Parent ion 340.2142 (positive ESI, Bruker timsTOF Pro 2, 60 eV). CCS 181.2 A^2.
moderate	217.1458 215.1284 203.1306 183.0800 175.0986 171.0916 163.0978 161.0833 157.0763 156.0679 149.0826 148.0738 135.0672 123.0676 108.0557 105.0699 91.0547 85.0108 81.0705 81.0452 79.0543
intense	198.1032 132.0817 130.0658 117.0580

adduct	[M+H]+
formula	C19H25N5O
smiles	OCC1CCCCN1c1cc(N2CCNc3ccccc3C2)ncn1
